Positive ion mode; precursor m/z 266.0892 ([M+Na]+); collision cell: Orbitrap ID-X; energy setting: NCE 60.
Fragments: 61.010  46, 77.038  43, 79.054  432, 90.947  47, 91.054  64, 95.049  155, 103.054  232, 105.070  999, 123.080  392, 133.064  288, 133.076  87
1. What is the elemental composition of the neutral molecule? C13H13N3O2
2. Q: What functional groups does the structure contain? carboxylic acid; benzene ring
3. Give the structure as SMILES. Cc1ccc(-n2nnc(C(=O)O)c2C2CC2)cc1
